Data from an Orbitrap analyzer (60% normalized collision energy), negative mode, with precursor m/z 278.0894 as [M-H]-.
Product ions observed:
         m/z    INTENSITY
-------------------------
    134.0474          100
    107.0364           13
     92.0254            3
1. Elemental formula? C11H13N5O4
2. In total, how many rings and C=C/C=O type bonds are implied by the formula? 8
3. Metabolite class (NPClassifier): Carbohydrates / Nucleosides / Purine nucleos(t)ides
4. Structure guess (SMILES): C=C1OC(CO)(n2cnc3c(N)ncnc32)C(O)C1O
5. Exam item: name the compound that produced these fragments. decoyinine
6. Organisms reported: Streptomyces angustmyceticus
